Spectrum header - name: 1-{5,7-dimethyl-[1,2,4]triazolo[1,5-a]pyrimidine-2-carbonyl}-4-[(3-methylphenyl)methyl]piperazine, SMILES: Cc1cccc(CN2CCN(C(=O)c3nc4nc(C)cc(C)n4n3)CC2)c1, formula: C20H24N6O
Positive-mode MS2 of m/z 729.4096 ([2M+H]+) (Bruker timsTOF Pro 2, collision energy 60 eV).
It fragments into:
98.071 ... 4%
105.070 ... 64% [C8H9+]
149.083 ... 9% [C7H9N4+]
218.104 ... 10% [C10H12N5O+]
231.136 ... 16% [C11H15N6+]
259.131 ... 31% [C12H15N6O+]
322.168 ... 7% [C18H20N5O+]
365.209 ... 100% [C20H25N6O+]
